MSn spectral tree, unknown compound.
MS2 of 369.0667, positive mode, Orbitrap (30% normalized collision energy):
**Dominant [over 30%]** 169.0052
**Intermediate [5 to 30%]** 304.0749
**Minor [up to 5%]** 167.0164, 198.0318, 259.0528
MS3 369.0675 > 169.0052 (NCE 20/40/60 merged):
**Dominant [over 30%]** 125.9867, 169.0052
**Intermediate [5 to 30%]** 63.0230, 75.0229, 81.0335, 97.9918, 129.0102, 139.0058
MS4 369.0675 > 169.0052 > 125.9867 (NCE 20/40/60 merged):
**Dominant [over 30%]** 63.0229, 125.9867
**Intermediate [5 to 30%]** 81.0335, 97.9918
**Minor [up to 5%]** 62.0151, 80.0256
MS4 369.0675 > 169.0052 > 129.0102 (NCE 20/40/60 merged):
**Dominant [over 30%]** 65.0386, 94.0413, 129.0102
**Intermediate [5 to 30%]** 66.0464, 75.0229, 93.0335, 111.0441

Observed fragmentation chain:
C16H18ClN2O4S+ -(C8H12N2O2S)-> C8H6ClO2+ -(C2H3O)-> C6H3ClO+
C16H18ClN2O4S+ -(C8H12N2O2S)-> C8H6ClO2+ -(C2O)-> C6H6ClO+
What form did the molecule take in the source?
[M+H]+
Best-fit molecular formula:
C16H17ClN2O4S
Inferred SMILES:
COc1ccc(Cl)cc1C(=O)NCCc1ccc(S(N)(=O)=O)cc1
